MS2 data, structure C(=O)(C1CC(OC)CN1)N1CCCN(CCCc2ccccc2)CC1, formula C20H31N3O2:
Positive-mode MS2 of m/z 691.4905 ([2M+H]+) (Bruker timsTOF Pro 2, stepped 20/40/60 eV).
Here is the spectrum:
major at m/z 346.250.
moderate at m/z 211.145 219.186.
minor at m/z 162.127.
Collision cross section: 253.0
